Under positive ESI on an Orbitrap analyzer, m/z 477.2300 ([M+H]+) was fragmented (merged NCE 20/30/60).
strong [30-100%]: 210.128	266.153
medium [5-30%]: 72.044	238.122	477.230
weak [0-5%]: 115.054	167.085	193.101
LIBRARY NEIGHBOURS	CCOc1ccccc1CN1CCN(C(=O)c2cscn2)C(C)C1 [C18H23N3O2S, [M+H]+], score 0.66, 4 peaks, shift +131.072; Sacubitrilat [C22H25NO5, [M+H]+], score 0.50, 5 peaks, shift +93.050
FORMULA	C29H33ClN2O2
FRAGMENTS	266.153 C18H20NO+; 238.122 C16H16NO+; 210.128 C15H16N+; 72.044 C3H6NO+
CLASS	Benzene and substituted derivatives / Diphenylmethanes
NAME	loperamide
SMILES	CN(C)C(=O)C(CCN1CCC(O)(c2ccc(Cl)cc2)CC1)(c1ccccc1)c1ccccc1
